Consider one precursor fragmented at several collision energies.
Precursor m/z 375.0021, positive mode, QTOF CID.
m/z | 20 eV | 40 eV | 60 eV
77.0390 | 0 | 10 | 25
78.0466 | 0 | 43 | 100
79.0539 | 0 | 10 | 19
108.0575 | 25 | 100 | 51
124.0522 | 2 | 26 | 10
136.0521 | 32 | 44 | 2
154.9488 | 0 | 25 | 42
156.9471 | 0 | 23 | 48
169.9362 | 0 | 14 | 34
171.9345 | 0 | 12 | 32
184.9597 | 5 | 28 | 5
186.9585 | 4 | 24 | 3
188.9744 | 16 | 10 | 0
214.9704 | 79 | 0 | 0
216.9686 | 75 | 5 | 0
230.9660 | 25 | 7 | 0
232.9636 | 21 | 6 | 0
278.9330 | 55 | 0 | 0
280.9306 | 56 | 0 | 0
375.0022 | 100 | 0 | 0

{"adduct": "[M+H]+", "fragments": "278.9330 C8H8BrO4S+, 214.9704 C8H8BrO2+, 184.9597 C7H6BrO+, 169.9362 C6H3BrO+, 154.9488 C6H4Br+, 136.0521 C8H8O2+, 108.0575 C7H8O+, 77.0390 C6H5+", "formula": "C13H15BrN2O4S", "smiles": "CCc1nccn1S(=O)(=O)c1cc(OC)c(Br)cc1OC", "name": "1-(4-bromo-2,5-dimethoxybenzenesulfonyl)-2-ethyl-1H-imidazole"}
